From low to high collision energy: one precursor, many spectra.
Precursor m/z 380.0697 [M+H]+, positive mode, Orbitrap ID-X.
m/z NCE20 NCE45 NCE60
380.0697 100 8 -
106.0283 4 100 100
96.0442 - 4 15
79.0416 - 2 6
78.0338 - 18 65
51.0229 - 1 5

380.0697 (C19H14N3O4S+) is most intense at low collision energy but is overtaken by 106.0283 (C6H4NO+) at high collision energy.
FORMULA: C19H13N3O4S
SMILES: O=C(Oc1ccc(NC2=NS(=O)(=O)c3ccccc32)cc1)c1cccnc1
